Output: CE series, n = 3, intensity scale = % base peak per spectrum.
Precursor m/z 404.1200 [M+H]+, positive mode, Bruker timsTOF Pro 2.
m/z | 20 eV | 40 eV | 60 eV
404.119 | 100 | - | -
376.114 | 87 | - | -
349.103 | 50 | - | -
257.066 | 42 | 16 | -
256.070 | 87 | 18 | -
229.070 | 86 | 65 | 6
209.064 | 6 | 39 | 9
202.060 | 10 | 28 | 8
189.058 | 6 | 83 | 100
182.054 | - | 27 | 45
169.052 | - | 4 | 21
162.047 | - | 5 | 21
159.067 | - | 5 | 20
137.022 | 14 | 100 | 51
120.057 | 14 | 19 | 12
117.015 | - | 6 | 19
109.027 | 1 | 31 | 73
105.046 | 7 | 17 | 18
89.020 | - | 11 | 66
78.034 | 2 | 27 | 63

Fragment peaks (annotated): 257.066 C10H8F3N4O+; 256.070 C11H9F3N3O+; 229.070 C9H8F3N4+; 109.027 C4H4F3+; 89.020 C4H3F2+. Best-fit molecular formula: C16H12F3N9O. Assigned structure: FC(F)(F)C1(c2nc(-c3ccccn3)no2)CCN(c2nccn3nnnc23)C1.
